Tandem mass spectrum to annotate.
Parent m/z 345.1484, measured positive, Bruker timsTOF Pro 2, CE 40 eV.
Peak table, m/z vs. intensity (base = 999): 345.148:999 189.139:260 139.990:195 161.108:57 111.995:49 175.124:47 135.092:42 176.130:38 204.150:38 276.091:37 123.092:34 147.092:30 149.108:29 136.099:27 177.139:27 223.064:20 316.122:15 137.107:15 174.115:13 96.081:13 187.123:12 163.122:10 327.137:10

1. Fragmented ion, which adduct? [M+H]+
2. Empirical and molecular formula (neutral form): C18H21ClN4O
3. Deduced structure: O=C(c1cncc(Cl)c1)N1CCCC(c2ncc3n2CCCC3)C1
